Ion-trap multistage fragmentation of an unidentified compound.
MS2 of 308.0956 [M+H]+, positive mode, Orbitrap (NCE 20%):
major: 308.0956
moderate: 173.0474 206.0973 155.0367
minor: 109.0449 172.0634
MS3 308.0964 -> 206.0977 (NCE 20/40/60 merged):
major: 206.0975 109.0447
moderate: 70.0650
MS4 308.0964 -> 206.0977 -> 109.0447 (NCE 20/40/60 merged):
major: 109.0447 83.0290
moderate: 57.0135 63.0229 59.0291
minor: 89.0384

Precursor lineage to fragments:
C15H16ClFN3O+ -(C3H3ClN2)-> C12H13FNO+ -(C5H7NO)-> C7H6F+
FORMULA: C15H15ClFN3O
NAME: 1-{3-[(4-chloro-1H-pyrazol-1-yl)methyl]azetidin-1-yl}-2-(4-fluorophenyl)ethan-1-one
SMILES: C(=O)(Cc1ccc(F)cc1)N1CC(Cn2cc(Cl)cn2)C1
